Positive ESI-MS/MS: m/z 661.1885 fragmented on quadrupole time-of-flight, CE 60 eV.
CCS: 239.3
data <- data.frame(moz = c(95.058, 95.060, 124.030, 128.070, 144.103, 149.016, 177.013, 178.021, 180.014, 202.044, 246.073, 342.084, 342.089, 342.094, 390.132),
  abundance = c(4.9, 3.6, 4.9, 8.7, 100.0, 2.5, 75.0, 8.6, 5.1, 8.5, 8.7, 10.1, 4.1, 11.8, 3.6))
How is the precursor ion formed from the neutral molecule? [2M+Na]+. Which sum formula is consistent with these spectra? C15H17N3O3S. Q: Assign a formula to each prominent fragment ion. 342.089 C15H17N3NaO3S+; 144.103 C7H14NO2+; 128.070 C6H10NO2+. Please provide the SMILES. COC(=O)CC1CCCN1C(=O)c1sc2ncccc2c1N.
